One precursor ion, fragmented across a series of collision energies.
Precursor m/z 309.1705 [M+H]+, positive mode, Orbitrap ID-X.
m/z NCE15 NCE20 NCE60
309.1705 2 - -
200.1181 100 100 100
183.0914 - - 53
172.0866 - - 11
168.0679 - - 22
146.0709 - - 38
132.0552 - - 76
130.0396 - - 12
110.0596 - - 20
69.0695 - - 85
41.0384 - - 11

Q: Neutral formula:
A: C18H20N4O
Q: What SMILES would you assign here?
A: Cc1cnccc1OCC1CCN(c2cccnc2C#N)CC1
